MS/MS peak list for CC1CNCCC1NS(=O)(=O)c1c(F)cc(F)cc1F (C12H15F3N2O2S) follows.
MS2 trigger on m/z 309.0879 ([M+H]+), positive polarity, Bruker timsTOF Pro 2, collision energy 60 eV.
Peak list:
| m/z | rel. int. |
|---|---|
| 68.050 | 14 |
| 69.058 | 3 |
| 69.070 | 22 |
| 70.066 | 14 |
| 77.039 | 7 |
| 79.055 | 20 |
| 81.070 | 9 |
| 82.066 | 41 |
| 83.074 | 13 |
| 96.082 | 17 |
| 98.097 | 100 |
| 147.005 | 3 |
